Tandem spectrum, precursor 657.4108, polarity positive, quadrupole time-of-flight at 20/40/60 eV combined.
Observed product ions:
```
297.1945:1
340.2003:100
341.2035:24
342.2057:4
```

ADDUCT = [2M+Na]+
NEUTRAL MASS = 317.2103
FORMULA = C18H27N3O2
GROUPS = amide, urea, benzene ring, piperidine
SMILES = Cc1ccccc1C(C)(C)CNC(=O)C1CCCN(C(N)=O)C1
NAME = N3-[2-methyl-2-(2-methylphenyl)propyl]piperidine-1,3-dicarboxamide
